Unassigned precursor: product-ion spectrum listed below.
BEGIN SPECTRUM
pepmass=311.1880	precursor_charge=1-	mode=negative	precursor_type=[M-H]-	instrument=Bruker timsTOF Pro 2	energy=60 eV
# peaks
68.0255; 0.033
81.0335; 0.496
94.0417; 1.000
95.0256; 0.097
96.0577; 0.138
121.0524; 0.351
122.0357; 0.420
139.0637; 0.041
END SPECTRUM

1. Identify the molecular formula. C18H24N4O
2. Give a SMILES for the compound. CC(C)c1ccc2c(c1)C(NC(=O)CCc1nnc[nH]1)CCC2
